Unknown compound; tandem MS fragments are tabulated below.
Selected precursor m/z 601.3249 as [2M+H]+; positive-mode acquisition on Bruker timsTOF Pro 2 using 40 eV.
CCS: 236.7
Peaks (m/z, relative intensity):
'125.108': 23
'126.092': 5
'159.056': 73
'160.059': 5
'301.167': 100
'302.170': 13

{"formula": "C16H20N4O2", "smiles": "CC(CN1CCCC1=O)NC(=O)c1ccc2c(c1)ncn2C"}
